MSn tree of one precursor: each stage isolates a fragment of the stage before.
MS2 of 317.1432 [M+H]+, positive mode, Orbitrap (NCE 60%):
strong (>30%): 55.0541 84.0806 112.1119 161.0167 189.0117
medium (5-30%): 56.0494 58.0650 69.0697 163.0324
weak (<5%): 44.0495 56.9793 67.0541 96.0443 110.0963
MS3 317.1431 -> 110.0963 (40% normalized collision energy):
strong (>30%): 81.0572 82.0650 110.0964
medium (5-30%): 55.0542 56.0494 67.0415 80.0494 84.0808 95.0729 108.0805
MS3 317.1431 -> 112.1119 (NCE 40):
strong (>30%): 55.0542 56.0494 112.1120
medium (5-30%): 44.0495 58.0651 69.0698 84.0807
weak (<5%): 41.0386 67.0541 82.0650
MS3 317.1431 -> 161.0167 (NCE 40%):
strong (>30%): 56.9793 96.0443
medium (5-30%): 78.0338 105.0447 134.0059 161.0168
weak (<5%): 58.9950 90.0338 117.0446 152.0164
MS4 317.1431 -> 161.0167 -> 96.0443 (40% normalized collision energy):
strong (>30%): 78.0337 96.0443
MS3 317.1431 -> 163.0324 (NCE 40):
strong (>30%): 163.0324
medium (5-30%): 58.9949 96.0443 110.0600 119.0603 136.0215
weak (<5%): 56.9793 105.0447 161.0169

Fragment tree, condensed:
C16H21N4OS+ -(C9H9N3OS)-> C7H12N+
C16H21N4OS+ -(C9H7N3OS)-> C7H14N+
C16H21N4OS+ -(C8H16N2O)-> C8H5N2S+
C16H21N4OS+ -(C8H14N2O)-> C8H7N2S+
{"formula": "C16H20N4OS", "smiles": "CCN1CCC(NC(=O)c2cnc(-c3ccccn3)s2)CC1"}
